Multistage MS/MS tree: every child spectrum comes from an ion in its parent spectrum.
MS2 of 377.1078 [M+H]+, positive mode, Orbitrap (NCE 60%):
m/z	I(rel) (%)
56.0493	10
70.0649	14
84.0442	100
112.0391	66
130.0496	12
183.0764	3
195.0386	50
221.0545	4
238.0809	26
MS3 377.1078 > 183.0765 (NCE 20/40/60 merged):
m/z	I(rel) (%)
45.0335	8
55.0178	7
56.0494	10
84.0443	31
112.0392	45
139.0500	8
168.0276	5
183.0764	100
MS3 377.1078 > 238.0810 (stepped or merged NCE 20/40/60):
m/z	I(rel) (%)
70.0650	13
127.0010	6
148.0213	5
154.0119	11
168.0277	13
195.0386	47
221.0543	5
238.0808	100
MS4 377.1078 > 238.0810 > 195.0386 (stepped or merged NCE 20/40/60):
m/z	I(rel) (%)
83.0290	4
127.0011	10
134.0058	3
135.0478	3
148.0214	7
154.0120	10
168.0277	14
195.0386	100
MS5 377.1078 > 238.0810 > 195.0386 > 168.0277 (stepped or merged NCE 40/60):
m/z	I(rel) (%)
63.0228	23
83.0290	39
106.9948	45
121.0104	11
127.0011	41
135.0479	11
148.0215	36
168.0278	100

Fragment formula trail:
C17H18FN4O3S+ -(C9H7FN2S)-> C8H11N2O3+
C17H18FN4O3S+ -(C6H5NO3)-> C11H13FN3S+ -(C2H5N)-> C9H8FN2S+ -(CHN)-> C8H7FNS+
Formula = C17H17FN4O3S
Smiles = C1(=O)CCC(=O)N1CC(=O)N1CCN(c2nc3c(F)cccc3s2)CC1
